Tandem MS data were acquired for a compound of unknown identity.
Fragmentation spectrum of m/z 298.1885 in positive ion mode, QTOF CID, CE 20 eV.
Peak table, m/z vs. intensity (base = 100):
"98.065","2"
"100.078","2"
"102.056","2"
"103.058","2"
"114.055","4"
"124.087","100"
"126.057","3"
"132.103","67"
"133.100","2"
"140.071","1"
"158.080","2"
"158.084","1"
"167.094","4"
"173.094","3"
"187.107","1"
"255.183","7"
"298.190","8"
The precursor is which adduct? [M+H]+
Predicted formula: C13H23N5O3
Annotated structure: CCn1nc(C)c(CNC(=O)N2CCOC(COC)C2)n1
